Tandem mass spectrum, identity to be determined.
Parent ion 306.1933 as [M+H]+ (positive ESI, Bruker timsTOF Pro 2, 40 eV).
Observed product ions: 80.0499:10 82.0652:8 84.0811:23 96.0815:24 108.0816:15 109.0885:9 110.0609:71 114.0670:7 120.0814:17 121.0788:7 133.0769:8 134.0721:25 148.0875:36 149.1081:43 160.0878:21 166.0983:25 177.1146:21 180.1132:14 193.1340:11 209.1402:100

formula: C15H23N5O2
smiles: COCc1n[nH]c(C2CCCCN2Cc2nc(C)c(C)o2)n1
